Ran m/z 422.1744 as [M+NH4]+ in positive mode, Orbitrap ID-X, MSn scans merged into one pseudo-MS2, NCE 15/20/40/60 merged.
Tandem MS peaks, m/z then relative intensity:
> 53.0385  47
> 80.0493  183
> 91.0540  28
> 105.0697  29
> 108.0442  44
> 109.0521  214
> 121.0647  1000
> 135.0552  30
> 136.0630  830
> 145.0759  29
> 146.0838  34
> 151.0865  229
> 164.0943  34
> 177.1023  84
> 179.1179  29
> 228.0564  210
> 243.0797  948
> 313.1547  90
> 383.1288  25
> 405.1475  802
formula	C20H24N2O5S
smiles	c1(NC(=O)CCc2ccc(OC)cc2)cc(N2CCCS2(=O)=O)ccc1OC
